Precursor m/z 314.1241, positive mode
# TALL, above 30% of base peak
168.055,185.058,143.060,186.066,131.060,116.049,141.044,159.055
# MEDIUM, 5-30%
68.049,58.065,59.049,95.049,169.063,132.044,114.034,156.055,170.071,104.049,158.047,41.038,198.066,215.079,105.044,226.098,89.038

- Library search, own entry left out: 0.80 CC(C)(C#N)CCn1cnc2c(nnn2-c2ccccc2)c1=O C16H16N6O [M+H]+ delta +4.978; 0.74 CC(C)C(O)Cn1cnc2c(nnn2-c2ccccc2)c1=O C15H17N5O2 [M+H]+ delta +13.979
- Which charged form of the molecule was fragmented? [M+H]+
- Monoisotopic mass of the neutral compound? 313.1175
- Possible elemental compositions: C12H19ClF3N3O (-0.2 ppm), C10H24ClN5S2 (+2.1 ppm), C15H15N5O3 (-2.1 ppm), C14H19NO7 (+2.1 ppm); 19 CHNOPSFCl formulas within 5 ppm
- Molecular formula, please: C15H15N5O3
- Write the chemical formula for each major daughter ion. 59.049 C3H7O+; 41.038 C3H5+
- Tentative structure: CCC(C(=O)OC)n1cnc2c(nnn2-c2ccccc2)c1=O
- Which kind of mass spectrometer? Orbitrap ID-X
- CE: 60% (normalized)
